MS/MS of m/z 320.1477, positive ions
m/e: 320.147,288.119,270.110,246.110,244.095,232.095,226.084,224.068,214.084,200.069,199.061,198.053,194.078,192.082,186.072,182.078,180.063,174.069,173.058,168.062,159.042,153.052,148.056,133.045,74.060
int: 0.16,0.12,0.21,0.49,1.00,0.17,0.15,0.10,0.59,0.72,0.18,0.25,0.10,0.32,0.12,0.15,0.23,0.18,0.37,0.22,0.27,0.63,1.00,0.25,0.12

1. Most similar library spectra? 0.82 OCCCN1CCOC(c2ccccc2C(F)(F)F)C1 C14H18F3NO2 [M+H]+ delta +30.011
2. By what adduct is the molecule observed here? [M+H]+
3. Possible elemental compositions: C8H20F3N7OS (+0.7 ppm), C15H20F3NO3 (+2.8 ppm), C8H23FN5O5P (-5.2 ppm); 38 CHNOPSFCl formulas within 10 ppm
4. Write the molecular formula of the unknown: C15H20F3NO3
5. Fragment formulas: 244.095 C12H13F3NO+; 200.069 C10H9F3N+; 153.052 C9H7F2+
6. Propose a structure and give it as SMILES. c1cccc(C2CN(CC(O)COC)CCO2)c1C(F)(F)F
7. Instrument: Bruker timsTOF Pro 2
8. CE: 40 eV
9. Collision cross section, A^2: 165.4
